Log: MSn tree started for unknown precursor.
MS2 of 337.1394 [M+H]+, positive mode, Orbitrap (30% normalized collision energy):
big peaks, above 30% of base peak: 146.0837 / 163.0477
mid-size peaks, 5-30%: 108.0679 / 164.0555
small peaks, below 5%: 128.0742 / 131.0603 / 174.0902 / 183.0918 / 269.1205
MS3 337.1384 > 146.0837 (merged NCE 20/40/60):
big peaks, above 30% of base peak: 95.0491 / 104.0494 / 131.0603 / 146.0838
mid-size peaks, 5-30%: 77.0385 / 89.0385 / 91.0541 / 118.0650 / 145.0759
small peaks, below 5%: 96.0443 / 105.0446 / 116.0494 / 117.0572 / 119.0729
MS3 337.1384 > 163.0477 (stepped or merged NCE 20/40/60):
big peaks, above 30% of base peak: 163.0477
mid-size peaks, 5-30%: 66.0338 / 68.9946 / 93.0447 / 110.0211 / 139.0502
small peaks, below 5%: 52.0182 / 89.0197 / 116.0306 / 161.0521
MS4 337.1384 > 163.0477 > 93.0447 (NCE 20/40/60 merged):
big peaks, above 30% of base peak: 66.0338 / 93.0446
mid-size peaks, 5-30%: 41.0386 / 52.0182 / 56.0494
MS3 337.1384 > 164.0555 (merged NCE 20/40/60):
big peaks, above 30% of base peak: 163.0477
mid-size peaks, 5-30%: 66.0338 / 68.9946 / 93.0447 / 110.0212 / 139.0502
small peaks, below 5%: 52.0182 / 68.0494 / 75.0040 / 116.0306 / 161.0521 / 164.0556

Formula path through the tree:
C15H16F3N6+ -(C9H10N4)-> C6H6F3N2+ -(CHF3)-> C5H5N2+
C15H16F3N6+ -(C9H9N4)-> C6H7F3N2+
Q: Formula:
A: C15H15F3N6
Q: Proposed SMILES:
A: n1(Cc2cc(C(F)(F)F)nn2C)cc(-c2cccc(NC)c2)nn1
